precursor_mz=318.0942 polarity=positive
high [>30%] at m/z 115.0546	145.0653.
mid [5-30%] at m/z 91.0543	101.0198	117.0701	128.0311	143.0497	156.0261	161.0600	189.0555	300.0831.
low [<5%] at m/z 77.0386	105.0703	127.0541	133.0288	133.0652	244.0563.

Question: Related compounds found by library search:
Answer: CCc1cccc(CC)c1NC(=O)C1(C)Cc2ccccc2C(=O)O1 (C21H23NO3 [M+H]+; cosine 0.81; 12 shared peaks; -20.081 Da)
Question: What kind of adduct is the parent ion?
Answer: [M+H]+
Question: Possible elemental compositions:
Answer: C10H19ClF2N3O2P (-0.7 ppm), C17H13F2NO3 (+1.8 ppm), C20H12FNO2 (+5.4 ppm), C9H18ClF2N5OS (-6.1 ppm), C8H21ClN5O2PS (+8.6 ppm); 58 CHNOPSFCl formulas within 10 ppm
Question: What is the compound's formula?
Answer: C17H13F2NO3
Question: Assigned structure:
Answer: CC1(C(=O)Nc2ccc(F)cc2F)Cc2ccccc2C(=O)O1
Question: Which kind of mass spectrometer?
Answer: Bruker timsTOF Pro 2
Question: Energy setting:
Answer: 20/40/60 eV combined
Question: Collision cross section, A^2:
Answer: 167.8
